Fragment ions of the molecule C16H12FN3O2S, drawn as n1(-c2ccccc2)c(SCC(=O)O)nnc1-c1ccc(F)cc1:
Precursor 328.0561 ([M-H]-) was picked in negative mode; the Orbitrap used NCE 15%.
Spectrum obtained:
# +++, >30%
193.010	284.065
# ++, 5-30%
109.011	117.045	270.050
# +, <5%
163.033	254.072	328.055
